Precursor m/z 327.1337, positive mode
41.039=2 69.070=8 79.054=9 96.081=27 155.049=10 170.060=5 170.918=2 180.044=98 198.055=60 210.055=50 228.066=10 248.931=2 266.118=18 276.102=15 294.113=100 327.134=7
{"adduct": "[M+H]+", "candidate_formulas": "C18H18N2O4 (-0.7 ppm), C13H19ClN6O2 (+1.9 ppm), C19H19FN2S (+3.5 ppm); 27 CHNOPSFCl formulas within 5 ppm", "formula": "C18H18N2O4", "precursor_ion": "C18H19N2O4+", "fragments": "294.113 C18H16NO3+, 198.055 C12H8NO2+, 180.044 C12H6NO+", "class": "Isoquinolones and derivatives", "name": "scriptaid", "smiles": "O=C(CCCCCN1C(=O)c2cccc3cccc(c23)C1=O)NO", "instrument": "Orbitrap ID-X", "collision_energy": "merged NCE 15/20/60"}
